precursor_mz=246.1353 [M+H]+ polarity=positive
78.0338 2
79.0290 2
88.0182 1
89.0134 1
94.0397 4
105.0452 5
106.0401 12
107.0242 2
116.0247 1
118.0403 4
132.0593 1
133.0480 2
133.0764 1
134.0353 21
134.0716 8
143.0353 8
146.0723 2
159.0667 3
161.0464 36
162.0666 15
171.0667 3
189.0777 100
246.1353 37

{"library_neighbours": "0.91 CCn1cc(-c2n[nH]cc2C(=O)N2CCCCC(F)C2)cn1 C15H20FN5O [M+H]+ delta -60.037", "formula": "C12H15N5O", "fragments": "189.0777 C9H9N4O+, 161.0464 C7H5N4O+, 143.0353 C7H3N4+, 134.0716 C7H8N3+, 134.0353 C6H4N3O+, 118.0403 C6H4N3+, 106.0401 C5H4N3+, 94.0397 C4H4N3+", "smiles": "c1[nH]nc(-c2cnn(CC)c2)c1C(=O)NC1CC1", "name": "N-cyclopropyl-1'-ethyl-1H,1'H-[3,4'-bipyrazole]-4-carboxamide", "instrument": "Bruker timsTOF Pro 2", "collision_energy": "20/40/60 eV combined", "ccs": "159.5"}
